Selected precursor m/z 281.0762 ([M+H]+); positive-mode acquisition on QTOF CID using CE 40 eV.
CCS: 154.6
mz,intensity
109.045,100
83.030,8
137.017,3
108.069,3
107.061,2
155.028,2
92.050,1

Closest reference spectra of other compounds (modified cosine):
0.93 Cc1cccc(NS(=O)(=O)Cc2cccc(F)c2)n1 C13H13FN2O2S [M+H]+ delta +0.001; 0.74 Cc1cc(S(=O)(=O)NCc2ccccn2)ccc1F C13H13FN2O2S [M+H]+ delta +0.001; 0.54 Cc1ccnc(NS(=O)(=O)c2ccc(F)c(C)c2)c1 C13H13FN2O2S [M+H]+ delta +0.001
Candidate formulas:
C13H13FN2O2S (+2.7 ppm), C8H9ClN10 (-3.9 ppm), C12H15ClF2O3 (+4.1 ppm), C13H16N2OS2 (-5.3 ppm); 43 CHNOPSFCl formulas within 10 ppm
Deduce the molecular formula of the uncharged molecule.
C13H13FN2O2S
What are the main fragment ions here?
137.017 C6H5N2S+, 109.045 C7H6F+
Marker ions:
109.045 = fluorobenzyl
Anyone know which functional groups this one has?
sulfonamide; benzene ring; pyridine; aryl fluoride
Enter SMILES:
c1(F)cccc(CS(=O)(=O)Nc2ncccc2C)c1
